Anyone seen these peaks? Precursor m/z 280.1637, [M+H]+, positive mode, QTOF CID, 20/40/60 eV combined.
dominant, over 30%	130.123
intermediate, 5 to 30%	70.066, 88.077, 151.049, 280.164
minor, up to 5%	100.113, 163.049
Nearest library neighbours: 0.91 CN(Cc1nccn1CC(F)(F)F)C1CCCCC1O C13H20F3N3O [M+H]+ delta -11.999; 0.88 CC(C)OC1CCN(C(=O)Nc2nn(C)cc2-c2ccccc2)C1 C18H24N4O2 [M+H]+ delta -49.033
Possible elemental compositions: C12H20F3N3O (+2.1 ppm), C10H17N9O (+2.9 ppm), C15H19F2N3 (+6.2 ppm); 10 CHNOPSFCl formulas within 10 ppm
Formula: C12H20F3N3O
SMILES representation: CC(O)CN(Cc1nccn1CC(F)(F)F)C(C)C
